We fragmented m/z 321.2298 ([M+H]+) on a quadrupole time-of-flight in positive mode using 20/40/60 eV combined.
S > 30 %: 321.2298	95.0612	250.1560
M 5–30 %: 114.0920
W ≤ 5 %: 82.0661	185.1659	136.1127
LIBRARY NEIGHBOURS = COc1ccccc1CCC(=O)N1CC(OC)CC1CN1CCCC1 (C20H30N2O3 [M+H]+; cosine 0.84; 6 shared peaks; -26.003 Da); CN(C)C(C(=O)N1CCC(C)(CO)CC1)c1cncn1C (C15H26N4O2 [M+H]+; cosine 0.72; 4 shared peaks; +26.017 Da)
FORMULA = C17H28N4O2
PRECURSOR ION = C17H29N4O2+
RDBE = 6
GROUPS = amide; methoxy; tertiary amine; pyrrolidine; pyrazole
SMILES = COC1CC(CN2CCCC2)N(C(=O)CCc2cnn(C)c2)C1
NAME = 1-[(2S,4S)-4-methoxy-2-[(pyrrolidin-1-yl)methyl]pyrrolidin-1-yl]-3-(1-methyl-1H-pyrazol-4-yl)propan-1-one
